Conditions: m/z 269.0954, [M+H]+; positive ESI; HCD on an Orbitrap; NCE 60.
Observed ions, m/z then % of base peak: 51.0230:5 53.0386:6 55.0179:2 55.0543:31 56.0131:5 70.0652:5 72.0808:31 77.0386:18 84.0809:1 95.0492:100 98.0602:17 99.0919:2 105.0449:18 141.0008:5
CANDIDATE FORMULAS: C12H16N2O3S (-0.1 ppm), C15H12F4 (+2.3 ppm), C12H14ClFN4 (-3.7 ppm); 13 CHNOPSFCl formulas within 5 ppm
FORMULA: C12H16N2O3S
FRAGMENTS: 98.0602 C5H8NO+, 95.0492 C6H7O+, 77.0386 C6H5+, 72.0808 C4H10N+, 55.0543 C4H7+
DIAGNOSTIC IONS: 77.0386 = phenyl, 70.0652 = pyrrolinium (proline/pyrrolidine immonium)
GROUPS: amide; sulfonamide; benzene ring; pyrrolidine
SMILES: N(CC(=O)N1CCCC1)S(=O)(=O)c1ccccc1
